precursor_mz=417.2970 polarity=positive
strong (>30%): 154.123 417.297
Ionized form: [M+H]+. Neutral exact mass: 416.2900. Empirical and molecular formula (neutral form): C22H36N6O2. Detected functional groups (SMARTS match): amide; piperidine. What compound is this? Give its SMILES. NC(=O)C1CCN(c2nnc(C3CCCC3)n2CCC(=O)N2CCCCCC2)CC1. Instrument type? Orbitrap ID-X. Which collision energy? NCE 20.
